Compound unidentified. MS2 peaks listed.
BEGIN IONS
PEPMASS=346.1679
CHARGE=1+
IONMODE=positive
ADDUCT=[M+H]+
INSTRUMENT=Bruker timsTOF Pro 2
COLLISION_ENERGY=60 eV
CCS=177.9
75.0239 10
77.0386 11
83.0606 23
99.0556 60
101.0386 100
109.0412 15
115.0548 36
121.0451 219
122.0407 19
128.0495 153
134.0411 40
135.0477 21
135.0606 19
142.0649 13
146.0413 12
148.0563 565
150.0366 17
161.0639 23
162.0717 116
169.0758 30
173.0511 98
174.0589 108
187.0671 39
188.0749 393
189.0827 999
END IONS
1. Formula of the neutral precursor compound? C17H20FN5O2
2. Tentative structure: Cn1ccnc1C(NC(=O)N1CCNC(=O)CC1)c1cccc(F)c1
3. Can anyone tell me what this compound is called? N-[(3-fluorophenyl)(1-methyl-1H-imidazol-2-yl)methyl]-5-oxo-1,4-diazepane-1-carboxamide
